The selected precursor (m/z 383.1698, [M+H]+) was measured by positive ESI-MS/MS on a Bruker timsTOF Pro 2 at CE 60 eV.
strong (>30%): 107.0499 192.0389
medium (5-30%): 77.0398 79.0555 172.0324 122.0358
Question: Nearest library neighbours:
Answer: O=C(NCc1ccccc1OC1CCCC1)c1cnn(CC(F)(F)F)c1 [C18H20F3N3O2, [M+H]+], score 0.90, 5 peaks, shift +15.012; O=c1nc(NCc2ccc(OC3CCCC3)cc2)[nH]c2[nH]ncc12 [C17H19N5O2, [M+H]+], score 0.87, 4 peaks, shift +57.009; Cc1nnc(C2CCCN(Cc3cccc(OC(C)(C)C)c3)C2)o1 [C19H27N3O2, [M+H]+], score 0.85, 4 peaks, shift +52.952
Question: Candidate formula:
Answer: C18H21F3N4O2
Question: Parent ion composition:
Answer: C18H22F3N4O2+
Question: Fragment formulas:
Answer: 192.0389 C6H5F3N3O+
Question: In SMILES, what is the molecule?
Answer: O=C(NCc1ccccc1OC1CCCC1)Nc1ccn(CC(F)(F)F)n1
